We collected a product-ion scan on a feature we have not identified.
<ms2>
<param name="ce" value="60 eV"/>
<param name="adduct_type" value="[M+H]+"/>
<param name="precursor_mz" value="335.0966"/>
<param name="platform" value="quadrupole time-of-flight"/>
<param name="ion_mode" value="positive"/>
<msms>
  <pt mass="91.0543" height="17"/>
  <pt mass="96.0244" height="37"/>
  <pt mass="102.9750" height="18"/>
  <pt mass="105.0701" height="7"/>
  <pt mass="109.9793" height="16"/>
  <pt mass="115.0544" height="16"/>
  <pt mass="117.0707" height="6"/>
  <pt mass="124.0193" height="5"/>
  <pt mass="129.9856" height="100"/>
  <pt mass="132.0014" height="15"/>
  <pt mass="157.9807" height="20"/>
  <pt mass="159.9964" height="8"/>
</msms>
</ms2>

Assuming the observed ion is [M+H]+, M is 335.0966 - 1.0073 = 334.0893 Da.
For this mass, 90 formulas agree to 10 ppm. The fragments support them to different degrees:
C13H17F2N2O4P -0.2 ppm, 100%
C14H17ClF2N2O3 -0.8 ppm, 100%
C15H15FN4O2S -1.9 ppm, 100%
C17H16ClFN2O2 +2.7 ppm, 100%
Fragment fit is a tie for C17H16ClFN2O2 and C13H17F2N2O4P. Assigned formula C17H16ClFN2O2 (+2.7 ppm, RDBE 10).
Taking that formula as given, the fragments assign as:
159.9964 C6H4ClFNO+, loss of C11H13NO
157.9807 C6H2ClFNO+, loss of C11H15NO
132.0014 C5H4ClFN+, loss of C12H13NO2
129.9856 C5H2ClFN+, loss of C12H15NO2
115.0544 C9H7+, loss of C8H10ClFN2O2
109.9793 C5HClN+, loss of C12H16FNO2
105.0701 C8H9+, loss of C9H8ClFN2O2
96.0244 C5H3FN+, loss of C12H14ClNO2
91.0543 C7H7+, loss of C10H10ClFN2O2
Fragment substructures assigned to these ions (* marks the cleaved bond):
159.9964 *C(=O)c1cncc(F)c1Cl
157.9807 *C(=O)c1cncc(F)c1Cl
132.0014 *c1cncc(F)c1Cl
129.9856 *c1cncc(F)c1Cl
Pretty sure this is C1CN(C(=O)c2cncc(F)c2Cl)CC(C)(c2ccccc2)O1 - formula checks out as C17H16ClFN2O2.
